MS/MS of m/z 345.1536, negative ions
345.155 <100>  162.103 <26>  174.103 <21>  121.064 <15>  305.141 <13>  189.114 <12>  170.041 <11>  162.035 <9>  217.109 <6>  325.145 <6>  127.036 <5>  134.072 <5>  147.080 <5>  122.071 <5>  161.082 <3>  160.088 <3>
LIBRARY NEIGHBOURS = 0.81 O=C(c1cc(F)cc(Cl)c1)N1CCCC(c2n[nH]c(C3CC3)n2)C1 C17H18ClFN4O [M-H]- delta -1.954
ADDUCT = [M-H]-
FORMULA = C18H20F2N4O
FRAGMENTS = 325.145 C18H18FN4O-, 305.141 C18H17N4O-, 217.109 C11H13N4O-, 189.114 C10H13N4-, 174.103 C10H12N3-, 162.103 C9H12N3-, 134.072 C7H8N3-, 127.036 C7H5F2-
SMILES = O=C(c1cccc(C(F)F)c1)N1CCCC(c2n[nH]c(C3CC3)n2)C1
INSTRUMENT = Bruker timsTOF Pro 2
COLLISION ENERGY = 40 eV
CCS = 178.6
